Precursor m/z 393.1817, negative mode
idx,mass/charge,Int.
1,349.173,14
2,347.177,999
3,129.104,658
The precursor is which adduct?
[M+HCOO]-
Theoretical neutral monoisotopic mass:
348.1831
Formulas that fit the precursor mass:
C14H28N4O4S (+1.1 ppm), C16H29ClF4O (-2.3 ppm), C21H29ClO2 (-6.1 ppm), C17H30ClFN2S (+9.4 ppm); 41 CHNOPSFCl formulas within 10 ppm
Formula:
C14H28N4O4S
Annotate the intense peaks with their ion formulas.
347.177 C14H27N4O4S-, 129.104 C6H13N2O-
Structure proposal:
CCNC(=O)CN(CC)C(=O)NCC1CCN(S(C)(=O)=O)CC1
Instrument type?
Bruker timsTOF Pro 2
Energy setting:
20 eV
Collision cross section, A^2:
190.7
